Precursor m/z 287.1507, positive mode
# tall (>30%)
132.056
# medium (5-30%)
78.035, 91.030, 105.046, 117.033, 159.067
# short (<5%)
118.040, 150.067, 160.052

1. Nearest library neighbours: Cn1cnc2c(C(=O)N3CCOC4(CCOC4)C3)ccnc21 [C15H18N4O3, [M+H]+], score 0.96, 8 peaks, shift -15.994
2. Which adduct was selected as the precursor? [M+H]+
3. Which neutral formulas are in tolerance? C15H18N4O2 (+1.6 ppm), C10H19ClN8 (+4.6 ppm), C8H23FN6S2 (+8.6 ppm); 23 CHNOPSFCl formulas within 10 ppm
4. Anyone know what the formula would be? C15H18N4O2
5. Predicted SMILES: Cn1cnc2c(C(=O)N3CCOC(C4CC4)C3)ccnc21
6. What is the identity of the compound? 2-cyclopropyl-4-{3-methyl-3H-imidazo[4,5-b]pyridine-7-carbonyl}morpholine
7. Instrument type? Bruker timsTOF Pro 2
8. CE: 60 eV
9. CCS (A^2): 168.8
